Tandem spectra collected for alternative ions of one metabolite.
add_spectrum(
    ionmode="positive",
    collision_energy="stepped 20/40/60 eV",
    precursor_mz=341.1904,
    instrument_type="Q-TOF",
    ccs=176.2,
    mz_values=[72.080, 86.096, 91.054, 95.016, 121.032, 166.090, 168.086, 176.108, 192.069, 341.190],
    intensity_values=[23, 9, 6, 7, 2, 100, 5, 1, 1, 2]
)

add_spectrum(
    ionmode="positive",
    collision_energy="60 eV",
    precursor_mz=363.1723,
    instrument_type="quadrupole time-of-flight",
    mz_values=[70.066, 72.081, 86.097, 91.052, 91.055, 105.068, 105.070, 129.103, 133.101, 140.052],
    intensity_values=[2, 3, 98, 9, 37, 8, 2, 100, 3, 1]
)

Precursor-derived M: 340.1831 from 341.1904 as [M+H]+; 340.1831 from 363.1723 as [M+Na]+.
What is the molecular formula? C17H28N2O3S. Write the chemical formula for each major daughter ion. from the [M+Na]+ precursor, 129.103 C6H13N2O+; 86.097 C5H12N+. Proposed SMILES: CCN(C(=O)NCC(C)(C)c1ccccc1)C(C)CS(C)(=O)=O. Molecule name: 3-ethyl-3-(1-methanesulfonylpropan-2-yl)-1-(2-methyl-2-phenylpropyl)urea.
